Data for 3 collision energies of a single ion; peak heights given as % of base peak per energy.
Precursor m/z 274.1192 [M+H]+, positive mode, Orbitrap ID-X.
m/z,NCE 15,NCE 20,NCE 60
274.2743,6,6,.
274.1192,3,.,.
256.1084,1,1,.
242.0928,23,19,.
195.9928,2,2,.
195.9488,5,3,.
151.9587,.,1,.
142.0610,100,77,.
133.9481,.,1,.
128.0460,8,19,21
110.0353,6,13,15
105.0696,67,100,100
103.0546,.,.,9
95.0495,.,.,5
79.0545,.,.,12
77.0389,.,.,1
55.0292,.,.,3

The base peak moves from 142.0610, C5H8N3O2+, at the lowest energy to 105.0696, C8H9+, at the highest.
1. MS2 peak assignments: 242.0928 C13H12N3O2+; 142.0610 C5H8N3O2+; 128.0460 C4H6N3O2+; 110.0353 C4H4N3O+; 105.0696 C8H9+; 79.0545 C6H7+
2. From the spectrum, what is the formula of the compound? C14H15N3O3
3. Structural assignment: COC(=O)c1[nH]ncc1NC(=O)C(C)c1ccccc1
